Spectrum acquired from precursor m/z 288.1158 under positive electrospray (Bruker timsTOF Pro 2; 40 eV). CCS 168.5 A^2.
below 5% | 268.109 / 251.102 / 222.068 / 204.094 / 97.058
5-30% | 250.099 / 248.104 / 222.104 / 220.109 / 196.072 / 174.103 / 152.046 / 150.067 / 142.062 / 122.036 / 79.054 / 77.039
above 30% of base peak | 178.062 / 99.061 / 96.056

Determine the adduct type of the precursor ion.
[M+H]+
Neutral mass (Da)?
287.1081
Deduce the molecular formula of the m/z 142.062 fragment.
C5H8N3O2+
The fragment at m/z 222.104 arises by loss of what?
CH3FO2
Which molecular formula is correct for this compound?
C12H15F2N3O3
Unsaturation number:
6
Key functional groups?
carboxylic acid, amide, pyrazole
Give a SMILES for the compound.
O=C(O)Cn1ccc(NC(=O)C2CCC(F)(F)CC2)n1
Putative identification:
2-[3-(4,4-difluorocyclohexaneamido)-1H-pyrazol-1-yl]acetic acid
